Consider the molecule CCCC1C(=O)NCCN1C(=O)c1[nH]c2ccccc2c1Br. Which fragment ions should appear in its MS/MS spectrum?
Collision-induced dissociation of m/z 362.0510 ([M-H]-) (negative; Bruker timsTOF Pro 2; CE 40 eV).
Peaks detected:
# Ion m/z,INTENSITY [%],assignment
78.919,79.2,Br-
192.953,38.0,C8H4BrN-
193.961,100.0,C8H5BrN-
218.956,35.4,C9H4BrN2-
282.126,25.1,C16H16N3O2-
288.962,20.0,C12H6BrN2O2-
318.001,25.8,C14H11BrN2O2-
Ion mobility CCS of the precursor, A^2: 175.7
